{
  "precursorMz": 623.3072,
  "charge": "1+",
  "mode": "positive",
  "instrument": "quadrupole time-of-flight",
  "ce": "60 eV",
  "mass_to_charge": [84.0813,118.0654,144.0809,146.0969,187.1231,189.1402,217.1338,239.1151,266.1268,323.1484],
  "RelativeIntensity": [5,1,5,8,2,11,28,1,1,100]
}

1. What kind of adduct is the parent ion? [2M+Na]+
2. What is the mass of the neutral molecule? 300.1586
3. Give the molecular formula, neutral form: C16H20N4O2
4. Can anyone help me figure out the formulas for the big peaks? 323.1484 C16H20N4NaO2+, 217.1338 C13H17N2O+, 189.1402 C12H17N2+, 146.0969 C10H12N+, 144.0809 C10H10N+, 84.0813 C5H10N+
5. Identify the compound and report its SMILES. Cc1nnc(CN(C)C2CCCN(c3ccccc3)C2=O)o1
